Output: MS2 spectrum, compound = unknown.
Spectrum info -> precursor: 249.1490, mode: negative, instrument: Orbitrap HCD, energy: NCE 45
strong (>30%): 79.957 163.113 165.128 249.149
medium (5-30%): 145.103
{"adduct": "[M-H]-", "fragments": "165.128 C11H17O-; 163.113 C11H15O-; 145.103 C11H13-", "formula": "C15H22O3", "rdbe": "5", "name": "Hydroxyvalerenic Acid", "smiles": "CC(=CC1CCC(C)C2C1=C(C)CC2O)C(=O)O"}
